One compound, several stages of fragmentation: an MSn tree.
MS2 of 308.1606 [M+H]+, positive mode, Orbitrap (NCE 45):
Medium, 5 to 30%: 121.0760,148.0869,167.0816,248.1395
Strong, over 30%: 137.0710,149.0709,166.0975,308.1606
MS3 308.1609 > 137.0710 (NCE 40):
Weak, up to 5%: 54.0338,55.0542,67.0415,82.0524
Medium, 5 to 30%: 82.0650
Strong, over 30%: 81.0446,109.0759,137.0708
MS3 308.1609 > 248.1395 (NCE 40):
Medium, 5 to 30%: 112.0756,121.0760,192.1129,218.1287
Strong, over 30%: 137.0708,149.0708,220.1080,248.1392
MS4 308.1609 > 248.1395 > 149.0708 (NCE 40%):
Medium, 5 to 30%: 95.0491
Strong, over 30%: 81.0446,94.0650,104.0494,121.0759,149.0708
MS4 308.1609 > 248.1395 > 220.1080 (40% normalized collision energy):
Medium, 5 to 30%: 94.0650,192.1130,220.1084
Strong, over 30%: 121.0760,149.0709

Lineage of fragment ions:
C15H22N3O4+ -(C8H13NO3)-> C7H9N2O+
C15H22N3O4+ -(C2H4O2)-> C13H18N3O2+ -(C5H9NO)-> C8H9N2O+
C15H22N3O4+ -(C2H4O2)-> C13H18N3O2+ -(C2H4)-> C11H14N3O2+
Neutral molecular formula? C15H21N3O4. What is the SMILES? C1CC(C(=O)NC2(CC(=O)O)CCCOC2)Cn2cncc21.
